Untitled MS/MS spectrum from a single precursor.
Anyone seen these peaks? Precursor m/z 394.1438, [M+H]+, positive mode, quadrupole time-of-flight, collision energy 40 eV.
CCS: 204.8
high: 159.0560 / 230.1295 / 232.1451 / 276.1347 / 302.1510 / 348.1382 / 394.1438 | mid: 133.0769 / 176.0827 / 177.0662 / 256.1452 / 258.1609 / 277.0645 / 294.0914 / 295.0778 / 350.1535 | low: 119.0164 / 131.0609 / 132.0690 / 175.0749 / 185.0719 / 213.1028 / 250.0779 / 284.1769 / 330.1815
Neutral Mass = 393.1358
Precursor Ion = C18H24N3O5S+
Fragments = 348.1382 C17H22N3O3S+, 302.1510 C16H20N3O3+, 277.0645 C13H13N2O3S+, 276.1347 C14H18N3O3+, 256.1452 C15H18N3O+, 232.1451 C13H18N3O+, 230.1295 C13H16N3O+, 159.0560 C9H7N2O+
Neutral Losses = CH2O2 (formic acid (or H2O + CO)) to 348.1382
Formula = C18H23N3O5S
Rdbe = 9
Groups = carboxylic acid, amide, benzene ring, imidazole
Smiles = Cc1nc2cc(C(=O)NC(C(=O)O)C(C)C)ccc2n1C1CCS(=O)(=O)C1
